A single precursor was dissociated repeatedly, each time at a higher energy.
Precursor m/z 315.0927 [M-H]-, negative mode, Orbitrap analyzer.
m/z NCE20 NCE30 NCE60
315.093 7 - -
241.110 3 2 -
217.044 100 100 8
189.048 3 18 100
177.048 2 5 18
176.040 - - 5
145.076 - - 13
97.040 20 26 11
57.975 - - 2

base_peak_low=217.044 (C11H9N2OS-); base_peak_high=189.048 (C10H9N2S-)
Peak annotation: 217.044 C11H9N2OS-; 189.048 C10H9N2S-; 177.048 C9H9N2S-; 145.076 C9H9N2-; 97.040 C4H5N2O-. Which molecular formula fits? C15H16N4O2S. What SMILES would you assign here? Cc1cc(NC(=O)CSc2nc3cc(C)c(C)cc3[nH]2)no1. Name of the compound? 2-[(5,6-dimethyl-1H-benzimidazol-2-yl)sulfanyl]-N-(5-methyl-1,2-oxazol-3-yl)acetamide.
